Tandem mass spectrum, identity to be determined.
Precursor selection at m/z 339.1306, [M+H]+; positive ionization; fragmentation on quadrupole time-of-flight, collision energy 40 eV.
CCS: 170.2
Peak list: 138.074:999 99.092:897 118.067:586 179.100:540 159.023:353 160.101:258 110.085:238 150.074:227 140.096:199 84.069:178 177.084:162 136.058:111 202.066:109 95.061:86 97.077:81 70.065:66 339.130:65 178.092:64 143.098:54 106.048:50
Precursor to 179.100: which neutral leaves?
C5H8N2O2S
What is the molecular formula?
C12H20F2N4O3S
Total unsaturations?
4
What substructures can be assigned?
alcohol, tertiary amine, sulfonamide, piperazine, imidazole
Assigned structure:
Cc1nc(S(=O)(=O)N2CCN(CC(F)(F)CO)CC2)cn1C
